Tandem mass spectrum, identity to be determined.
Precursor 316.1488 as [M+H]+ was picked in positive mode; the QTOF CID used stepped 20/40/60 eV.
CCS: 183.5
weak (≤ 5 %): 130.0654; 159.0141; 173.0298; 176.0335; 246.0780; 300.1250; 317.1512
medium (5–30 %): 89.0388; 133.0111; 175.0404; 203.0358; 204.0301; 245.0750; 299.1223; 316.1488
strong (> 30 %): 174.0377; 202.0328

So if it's [M+H]+, the molecule itself is 316.1488 - 1.0073 = 315.1415 Da.
The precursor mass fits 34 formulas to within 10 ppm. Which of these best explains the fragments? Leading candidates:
C9H23ClFN7S +2.2 ppm, 50%
C11H20F3N3O4 +3.0 ppm, 78%
C17H21N3OS +3.1 ppm, 85%
Scoring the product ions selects C17H21N3OS (mass error +3.1 ppm, RDBE 9).
Explained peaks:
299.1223 C17H19N2OS+, loss of ammonia (H3N)
245.0750 C13H13N2OS+, loss of C4H9N
202.0328 C11H8NOS+, loss of C6H14N2
174.0377 C10H8NS+, loss of C7H14N2O
173.0298 C10H7NS+, loss of C7H15N2O
159.0141 C9H5NS+, loss of C8H17N2O
89.0388 C7H5+, loss of C10H17N3OS
Likely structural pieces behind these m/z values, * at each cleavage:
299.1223 *CCN(CC(*)(C)C)C(=O)c1ccc(-c2csc(C)n2)cc1
202.0328 *C(=O)c1ccc(-c2csc(C)n2)cc1
174.0377 *c1ccc(-c2csc(C)n2)cc1
173.0298 *c1ccc(-c2csc(C)n2)cc1
The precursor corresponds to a C17H21N3OS species with structure c1cc(C(=O)N2CCNC(C)(C)C2)ccc1-c1csc(C)n1.
